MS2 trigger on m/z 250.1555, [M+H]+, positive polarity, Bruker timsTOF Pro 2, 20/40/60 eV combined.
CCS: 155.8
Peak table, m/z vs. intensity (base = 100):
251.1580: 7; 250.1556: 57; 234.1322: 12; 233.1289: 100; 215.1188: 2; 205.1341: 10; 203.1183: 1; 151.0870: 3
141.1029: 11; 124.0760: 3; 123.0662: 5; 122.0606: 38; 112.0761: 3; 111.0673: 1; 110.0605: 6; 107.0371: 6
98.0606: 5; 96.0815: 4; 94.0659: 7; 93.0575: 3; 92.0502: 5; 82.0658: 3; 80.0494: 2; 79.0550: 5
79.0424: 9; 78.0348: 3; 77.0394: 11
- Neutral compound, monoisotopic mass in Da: 249.1477
- Elemental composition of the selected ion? C13H20N3O2+
- Give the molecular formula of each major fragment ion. 233.1289 C13H17N2O2+, 122.0606 C7H8NO+, 77.0394 C6H5+
- What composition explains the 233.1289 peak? C13H17N2O2+
- Which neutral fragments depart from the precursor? H3N (ammonia) to 233.1289
- what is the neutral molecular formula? C13H19N3O2
- Double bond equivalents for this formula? 6
- Which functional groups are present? amide; methoxy; tertiary amine; pyridine; piperidine
- Inferred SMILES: COc1cccc(CN2CCC(C(N)=O)CC2)n1
- Name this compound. 1-[(6-methoxypyridin-2-yl)methyl]piperidine-4-carboxamide
